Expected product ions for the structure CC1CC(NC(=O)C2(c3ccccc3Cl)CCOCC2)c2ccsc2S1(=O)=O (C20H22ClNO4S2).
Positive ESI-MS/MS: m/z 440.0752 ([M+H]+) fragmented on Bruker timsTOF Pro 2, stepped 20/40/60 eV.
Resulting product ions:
125.016	0.505 "C7H6Cl+"
136.035	0.249 "C8H8S+"
137.043	0.168 "C8H9S+"
139.032	0.146 "C8H8Cl+"
142.079	0.133 "C11H10+"
151.032	0.242 "C9H8Cl+"
165.048	0.109 "C10H10Cl+"
177.047	0.151 "C11H10Cl+"
195.058	1.000 "C11H12ClO+"
218.031	0.248 "C8H12NO2S2+"
240.079	0.114 "C12H15ClNO2+"
440.076	0.496 "C20H23ClNO4S2+"
Ion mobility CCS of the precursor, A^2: 187.9
